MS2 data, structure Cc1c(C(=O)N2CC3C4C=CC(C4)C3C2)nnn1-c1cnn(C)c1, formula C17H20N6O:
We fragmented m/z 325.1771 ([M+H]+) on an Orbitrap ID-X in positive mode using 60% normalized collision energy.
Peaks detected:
164.0820:38 162.0662:53 137.0710:40 122.0713:72 109.0760:74 96.0443:28 80.0494:23 68.0494:100
